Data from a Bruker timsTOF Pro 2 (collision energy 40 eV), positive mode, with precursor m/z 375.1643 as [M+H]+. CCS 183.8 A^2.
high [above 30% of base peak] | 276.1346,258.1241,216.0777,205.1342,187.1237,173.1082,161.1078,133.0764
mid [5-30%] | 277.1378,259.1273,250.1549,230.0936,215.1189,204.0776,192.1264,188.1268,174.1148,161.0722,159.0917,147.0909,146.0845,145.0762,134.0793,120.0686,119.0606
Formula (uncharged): C16H21F3N4O3
Inferred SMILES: O=C(CNc1ccccc1N1CCC(O)CC1)NC(=O)NCC(F)(F)F
Name: 1-(2-{[2-(4-hydroxypiperidin-1-yl)phenyl]amino}acetyl)-3-(2,2,2-trifluoroethyl)urea
